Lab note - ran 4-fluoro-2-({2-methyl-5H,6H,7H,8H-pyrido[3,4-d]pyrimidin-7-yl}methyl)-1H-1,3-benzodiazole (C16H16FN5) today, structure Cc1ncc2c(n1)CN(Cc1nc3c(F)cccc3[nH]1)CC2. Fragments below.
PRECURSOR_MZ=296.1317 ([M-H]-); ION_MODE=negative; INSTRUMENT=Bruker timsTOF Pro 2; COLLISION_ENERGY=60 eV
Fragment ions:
peaks:
  160.032: 3  # C8H3FN3-
  149.052: 100  # C8H6FN2-
  148.044: 87  # C8H5FN2-
  129.046: 54  # C8H5N2-
  114.022: 20
  113.014: 2  # C7HN2-
  88.019: 7  # C6H2N-
CCS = 172.6
